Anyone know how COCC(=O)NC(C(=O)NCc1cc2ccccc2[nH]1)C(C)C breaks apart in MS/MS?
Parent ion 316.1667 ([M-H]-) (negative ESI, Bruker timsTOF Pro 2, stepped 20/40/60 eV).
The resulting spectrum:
>30% at m/z 187.1083 [C8H15N2O3-] 316.1668 [C17H22N3O3-].
5-30% at m/z 145.0770 [C9H9N2-] 115.0872 [C5H11N2O-] 116.0504 [C8H6N-].
<5% at m/z 244.1460 [C14H18N3O-] 169.0980 [C8H13N2O2-].
